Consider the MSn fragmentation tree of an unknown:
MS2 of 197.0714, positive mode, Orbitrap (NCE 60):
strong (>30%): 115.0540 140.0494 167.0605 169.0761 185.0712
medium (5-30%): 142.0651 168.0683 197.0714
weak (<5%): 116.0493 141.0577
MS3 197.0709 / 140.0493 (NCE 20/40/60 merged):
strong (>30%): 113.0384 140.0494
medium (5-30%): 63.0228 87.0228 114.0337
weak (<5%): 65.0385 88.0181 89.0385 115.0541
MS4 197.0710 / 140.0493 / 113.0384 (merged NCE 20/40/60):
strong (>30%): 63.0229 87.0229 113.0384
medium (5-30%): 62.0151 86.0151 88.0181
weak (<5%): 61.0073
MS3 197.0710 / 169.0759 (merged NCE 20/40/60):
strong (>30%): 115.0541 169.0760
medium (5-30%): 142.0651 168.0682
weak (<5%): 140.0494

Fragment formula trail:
C12H9N2O+, minus C2H3NO gives C10H6N+, minus CHN gives C9H5+
C12H9N2O+, minus CO gives C11H9N2+
Q: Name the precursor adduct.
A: [M+H]+
Q: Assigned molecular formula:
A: C12H8N2O
Q: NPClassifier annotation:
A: Alkaloids > Tryptophan alkaloids > Carboline alkaloids
Q: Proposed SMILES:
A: O=Cc1nccc2c1[nH]c1ccccc12
Q: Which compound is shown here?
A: 9H-pyrido[3,4-b]indole-1-carbaldehyde
Q: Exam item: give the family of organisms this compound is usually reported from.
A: Simaroubaceae
